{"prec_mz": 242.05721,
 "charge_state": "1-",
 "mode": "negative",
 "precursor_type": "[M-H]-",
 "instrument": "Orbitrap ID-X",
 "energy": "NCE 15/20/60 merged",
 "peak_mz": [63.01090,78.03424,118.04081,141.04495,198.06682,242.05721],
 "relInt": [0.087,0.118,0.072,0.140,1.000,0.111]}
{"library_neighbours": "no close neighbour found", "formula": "C12H9N3O3", "neutral_losses": "CO2 (carbon dioxide) to 198.06682", "smiles": "Cn1c(C(=O)O)cc2c(=O)n3ccccc3nc21"}
